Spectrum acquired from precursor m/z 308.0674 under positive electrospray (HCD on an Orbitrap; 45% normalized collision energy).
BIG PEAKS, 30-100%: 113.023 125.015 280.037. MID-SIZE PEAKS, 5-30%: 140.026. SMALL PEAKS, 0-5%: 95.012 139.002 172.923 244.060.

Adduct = [M+H]+
Fragments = 280.037 C13H11ClNO4+; 140.026 C7H7ClN+; 125.015 C7H6Cl+; 113.023 C5H5O3+
Formula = C15H14ClNO4
Smiles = CCOc1coc(C(=O)NCc2ccccc2Cl)cc1=O
